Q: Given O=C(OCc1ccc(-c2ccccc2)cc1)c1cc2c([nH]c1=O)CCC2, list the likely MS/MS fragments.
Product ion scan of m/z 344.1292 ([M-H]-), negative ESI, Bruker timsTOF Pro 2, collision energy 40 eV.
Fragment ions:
strong (30-100%): [177.0428 [C9H7NO3-] 176.0358 [C9H6NO3-] 132.0459 [C8H6NO-]]
medium (5-30%): [300.1414 [C21H18NO-]]
Collision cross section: 192.1
